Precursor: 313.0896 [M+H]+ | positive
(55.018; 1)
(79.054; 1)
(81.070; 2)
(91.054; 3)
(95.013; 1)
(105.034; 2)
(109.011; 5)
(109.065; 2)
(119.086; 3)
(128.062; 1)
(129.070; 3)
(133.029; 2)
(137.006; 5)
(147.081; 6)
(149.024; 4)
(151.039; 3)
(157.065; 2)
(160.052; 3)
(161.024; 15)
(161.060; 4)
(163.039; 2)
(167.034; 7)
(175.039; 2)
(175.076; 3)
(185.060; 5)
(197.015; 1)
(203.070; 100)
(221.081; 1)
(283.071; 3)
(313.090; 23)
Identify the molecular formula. C18H16O3S
Which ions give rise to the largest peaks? 203.070 C12H11O3+, 185.060 C12H9O2+, 161.024 C9H5O3+, 147.081 C10H11O+, 137.006 C7H5OS+
Telltale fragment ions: 91.054 = benzyl/tropylium
Functional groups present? ketone, phenol, benzene ring, thiophene
Structure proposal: CC1(C)C=Cc2c(ccc(C(=O)C=Cc3cccs3)c2O)O1
What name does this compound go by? SYP-5
Which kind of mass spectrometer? Orbitrap ID-X
Energy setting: NCE 20/30/60 merged
